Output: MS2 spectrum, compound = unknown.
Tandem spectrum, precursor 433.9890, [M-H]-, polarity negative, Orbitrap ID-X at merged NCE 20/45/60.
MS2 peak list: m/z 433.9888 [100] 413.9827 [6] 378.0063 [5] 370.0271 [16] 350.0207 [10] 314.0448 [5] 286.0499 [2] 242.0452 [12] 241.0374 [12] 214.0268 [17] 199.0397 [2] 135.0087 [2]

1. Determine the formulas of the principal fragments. 413.9827 C19H9ClNO6S-, 378.0063 C19H8NO6S-
2. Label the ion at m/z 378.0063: C19H8NO6S-
3. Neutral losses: FH (hydrogen fluoride) to 413.9827
4. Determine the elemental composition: C19H11ClFNO6S
5. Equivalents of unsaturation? 14
6. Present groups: phenol, aniline nitrogen, sulfonamide, benzene ring, aryl fluoride, aryl chloride
7. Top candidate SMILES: O=c1c2c(O)cccc2oc2cc(NS(=O)(=O)c3cccc(Cl)c3F)cc(O)c12
8. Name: PGAM1-IN-1
